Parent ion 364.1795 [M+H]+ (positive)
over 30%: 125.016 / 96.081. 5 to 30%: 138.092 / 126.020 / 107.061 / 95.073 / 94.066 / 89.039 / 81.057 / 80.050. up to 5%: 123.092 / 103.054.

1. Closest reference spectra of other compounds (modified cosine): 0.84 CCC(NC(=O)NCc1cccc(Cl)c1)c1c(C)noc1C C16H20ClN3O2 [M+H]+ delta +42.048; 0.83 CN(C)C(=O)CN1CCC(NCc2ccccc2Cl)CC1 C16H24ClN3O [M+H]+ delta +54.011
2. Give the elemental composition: C19H26ClN3O2
3. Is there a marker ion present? 125.016 = chlorobenzyl
4. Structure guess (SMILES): Cc1noc(C)c1CC(C)NC(=O)NCC(C)(C)c1cccc(Cl)c1
5. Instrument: Bruker timsTOF Pro 2
6. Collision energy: 60 eV
7. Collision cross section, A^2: 179.4
